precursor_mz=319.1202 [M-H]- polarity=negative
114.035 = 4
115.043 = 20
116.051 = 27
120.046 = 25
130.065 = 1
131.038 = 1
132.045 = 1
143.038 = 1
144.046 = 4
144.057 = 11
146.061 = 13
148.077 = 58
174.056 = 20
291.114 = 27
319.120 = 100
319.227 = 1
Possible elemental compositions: C18H16N4O2 (+0.5 ppm), C11H21F4N2O2P (-0.6 ppm), C13H17ClN8 (+3.1 ppm), C11H13FN10O (+5.3 ppm), C8H23ClFN6O2P (-5.6 ppm); 50 CHNOPSFCl formulas within 10 ppm
Predicted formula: C18H16N4O2
Main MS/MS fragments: 174.056 C10H8NO2-, 148.077 C9H10NO-, 120.046 C7H6NO-, 116.051 C8H6N-, 115.043 C8H5N-
Annotated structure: O=C(c1ccc(-n2ccnn2)cc1)N1CCCc2cccc(O)c21
Compound: 1-[4-(1H-1,2,3-triazol-1-yl)benzoyl]-1,2,3,4-tetrahydroquinolin-8-ol
Which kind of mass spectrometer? Bruker timsTOF Pro 2
Which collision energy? stepped 20/40/60 eV
Collision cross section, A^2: 176.4
